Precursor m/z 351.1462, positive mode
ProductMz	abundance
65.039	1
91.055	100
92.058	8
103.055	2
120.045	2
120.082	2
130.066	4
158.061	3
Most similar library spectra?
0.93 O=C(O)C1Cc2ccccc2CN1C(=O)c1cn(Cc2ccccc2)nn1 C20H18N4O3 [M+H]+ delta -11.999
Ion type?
[M+H]+
What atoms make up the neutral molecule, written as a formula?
C19H18N4O3
Ring/double-bond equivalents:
13
Which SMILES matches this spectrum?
CCOC(=O)c1ccc(NC(=O)c2cn(Cc3ccccc3)nn2)cc1
MS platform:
Bruker timsTOF Pro 2
Energy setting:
40 eV
CCS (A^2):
179.9
